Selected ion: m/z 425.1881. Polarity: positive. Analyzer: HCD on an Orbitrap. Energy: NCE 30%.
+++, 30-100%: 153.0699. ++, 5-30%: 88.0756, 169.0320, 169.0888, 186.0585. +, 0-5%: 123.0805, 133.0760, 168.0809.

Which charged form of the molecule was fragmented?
[M+H]+
What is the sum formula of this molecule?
C24H28N2O3S
Report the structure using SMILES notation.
Cc1ccc(S(=O)(=O)NCC(c2cccc3ccccc23)N2CCOCC2)cc1C
